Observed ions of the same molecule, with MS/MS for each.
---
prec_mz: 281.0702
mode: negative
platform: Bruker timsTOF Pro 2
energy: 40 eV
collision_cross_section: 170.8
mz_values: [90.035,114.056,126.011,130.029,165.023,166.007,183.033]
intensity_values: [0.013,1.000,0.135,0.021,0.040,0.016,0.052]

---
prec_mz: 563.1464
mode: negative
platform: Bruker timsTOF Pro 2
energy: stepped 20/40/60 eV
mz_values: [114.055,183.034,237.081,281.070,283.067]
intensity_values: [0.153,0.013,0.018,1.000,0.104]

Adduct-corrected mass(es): 282.0775 from 281.0702 as [M-H]-, 282.0768 from 563.1464 as [2M-H]-.
MolecularFormula:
C13H15ClN2O3
Which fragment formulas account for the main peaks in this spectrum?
from the [2M-H]- precursor, 281.070 C13H14ClN2O3-, 114.055 C5H8NO2-
Structure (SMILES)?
C(=O)(O)C1CC(NC(=O)CNc2ccccc2Cl)C1
